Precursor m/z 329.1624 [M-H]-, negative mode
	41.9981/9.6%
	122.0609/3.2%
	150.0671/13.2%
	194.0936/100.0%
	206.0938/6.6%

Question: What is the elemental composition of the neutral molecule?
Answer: C17H22N4O3
Question: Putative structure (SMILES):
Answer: C1c2c(C(=O)NCc3c(C)cc(C)[nH]c3=O)n[nH]c2C(C)OC1C
Question: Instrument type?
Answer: Orbitrap ID-X
Question: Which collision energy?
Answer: 30% (normalized)
